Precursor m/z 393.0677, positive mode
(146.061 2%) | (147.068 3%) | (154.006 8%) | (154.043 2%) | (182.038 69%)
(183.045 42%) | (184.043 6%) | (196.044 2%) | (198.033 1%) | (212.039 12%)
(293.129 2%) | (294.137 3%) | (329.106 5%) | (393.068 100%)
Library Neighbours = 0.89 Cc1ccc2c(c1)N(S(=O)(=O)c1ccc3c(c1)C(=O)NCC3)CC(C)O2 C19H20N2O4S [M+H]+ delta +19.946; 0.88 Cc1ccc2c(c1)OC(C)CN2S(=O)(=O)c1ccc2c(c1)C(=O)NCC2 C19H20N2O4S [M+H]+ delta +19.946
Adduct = [M+H]+
Formula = C18H17ClN2O4S
Fragments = 212.039 C9H10NO3S+; 184.043 C8H10NO2S+; 182.038 C9H9ClNO+; 154.006 C7H5ClNO+
Smiles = CC1CN(S(=O)(=O)c2ccc3c(c2)C(=O)NCC3)c2cccc(Cl)c2O1
Instrument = Bruker timsTOF Pro 2
Collision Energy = 20 eV
Ccs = 178.7
